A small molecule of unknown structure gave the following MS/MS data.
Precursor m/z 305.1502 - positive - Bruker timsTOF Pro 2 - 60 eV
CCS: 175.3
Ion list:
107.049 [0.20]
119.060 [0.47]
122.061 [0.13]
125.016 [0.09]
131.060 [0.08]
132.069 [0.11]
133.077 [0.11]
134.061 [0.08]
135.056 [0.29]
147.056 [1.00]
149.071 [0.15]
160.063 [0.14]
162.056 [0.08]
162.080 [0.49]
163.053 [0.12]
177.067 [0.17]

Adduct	[M+H]+
Neutral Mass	304.1423
Fragments	177.067 C9H9N2O2+, 162.080 C9H10N2O+, 149.071 C8H9N2O+, 147.056 C8H7N2O+, 135.056 C7H7N2O+, 122.061 C7H8NO+, 119.060 C7H7N2+, 107.049 C7H7O+
Diagnostic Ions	107.049 = hydroxybenzyl
Formula	C16H20N2O4
Rdbe	8
Smiles	COc1ccc(Cc2noc(C3CCOCC3)n2)cc1OC
Name	3-[(3,4-dimethoxyphenyl)methyl]-5-(oxan-4-yl)-1,2,4-oxadiazole
